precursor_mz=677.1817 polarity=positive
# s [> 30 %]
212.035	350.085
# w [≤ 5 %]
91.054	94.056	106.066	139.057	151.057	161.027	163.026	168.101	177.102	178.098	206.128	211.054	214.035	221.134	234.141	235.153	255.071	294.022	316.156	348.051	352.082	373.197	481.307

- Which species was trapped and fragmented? [2M+Na]+
- So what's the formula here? C15H21NO3S2
- Identify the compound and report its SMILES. CC1(C)CN(C(=O)CC2CCS(=O)(=O)C2)C1c1cccs1
- Can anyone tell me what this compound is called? 3-{2-[3,3-dimethyl-2-(thiophen-2-yl)azetidin-1-yl]-2-oxoethyl}-1lambda6-thiolane-1,1-dione
- Instrument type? Bruker timsTOF Pro 2
- Collision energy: 60 eV
- CCS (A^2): 257.8
